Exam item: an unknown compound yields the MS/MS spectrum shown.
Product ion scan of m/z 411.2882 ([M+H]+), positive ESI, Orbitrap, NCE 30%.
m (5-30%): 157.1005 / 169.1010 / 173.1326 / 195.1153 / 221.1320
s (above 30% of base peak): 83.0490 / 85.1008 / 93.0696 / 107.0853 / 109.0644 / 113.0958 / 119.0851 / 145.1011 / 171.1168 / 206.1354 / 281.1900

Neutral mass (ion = [M+H]+): 411.2882 - 1.0073 = 410.2809 Da.
My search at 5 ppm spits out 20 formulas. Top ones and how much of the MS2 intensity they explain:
C20H35FN6O2 +0.9 ppm, 84%
C27H38O3 -2.9 ppm, 87%
C25H37F3O +3.1 ppm, 71%
C23H34N6O +3.7 ppm, 87%
C20H38N6OS -4.5 ppm, 75%
Result: C27H38O3 (-2.9 ppm, RDBE 9). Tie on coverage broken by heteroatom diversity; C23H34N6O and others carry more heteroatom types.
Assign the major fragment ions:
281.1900 C20H25O+, loss of C7H14O2
171.1168 C13H15+, loss of C14H24O3
145.1011 C11H13+, loss of C16H26O3
119.0851 C9H11+, loss of C18H28O3
113.0958 C7H13O+, loss of C20H26O2
109.0644 C7H9O+, loss of C20H30O2
107.0853 C8H11+, loss of C19H28O3
85.1008 C6H13+, loss of C21H26O3
83.0490 C5H7O+, loss of C22H32O2
Substructures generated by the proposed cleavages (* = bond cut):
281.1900 *C1(C#C)CCC2C3CCC4=CC(=O)CCC4C3CCC21C
113.0958 *C(=O)CCCCCC
109.0644 *CC1=CC(=O)CCC1*
85.1008 *CCCCCC
Into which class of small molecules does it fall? Steroid esters
Identified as norethisteroneenanthate (C27H38O3); SMILES: C1CC2C3CCC4=CC(=O)CCC4C3CCC2(C)C1(C#C)OC(=O)CCCCCC
